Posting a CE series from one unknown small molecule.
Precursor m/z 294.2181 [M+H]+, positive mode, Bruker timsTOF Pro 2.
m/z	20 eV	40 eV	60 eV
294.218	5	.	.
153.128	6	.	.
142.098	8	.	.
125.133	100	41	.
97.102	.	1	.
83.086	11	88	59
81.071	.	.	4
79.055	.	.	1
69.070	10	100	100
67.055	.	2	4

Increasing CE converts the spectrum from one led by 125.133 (C9H17+) to one led by 69.070 (C5H9+).
1. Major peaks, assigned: 125.133 C9H17+; 83.086 C6H11+; 69.070 C5H9+
2. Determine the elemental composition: C16H27N3O2
3. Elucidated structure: n1oc(C(C)N(C)C(=O)C2CC(C)CC(C)(C)C2)nc1C
4. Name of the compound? N,3,3,5-tetramethyl-N-[1-(3-methyl-1,2,4-oxadiazol-5-yl)ethyl]cyclohexane-1-carboxamide
